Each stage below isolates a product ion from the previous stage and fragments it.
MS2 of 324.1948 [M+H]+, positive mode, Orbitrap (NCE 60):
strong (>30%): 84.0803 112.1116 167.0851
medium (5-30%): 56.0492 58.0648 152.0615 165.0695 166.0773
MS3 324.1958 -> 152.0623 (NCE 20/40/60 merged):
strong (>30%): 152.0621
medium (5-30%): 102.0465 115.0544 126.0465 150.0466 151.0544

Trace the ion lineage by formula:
C21H26NO2+ -(C9H18NO2)-> C12H8+
formula	C21H25NO2
class	Benzene and substituted derivatives / Diphenylmethanes
name	piperidolate
smiles	c1ccc(C(C(=O)OC2CCCN(CC)C2)c2ccccc2)cc1
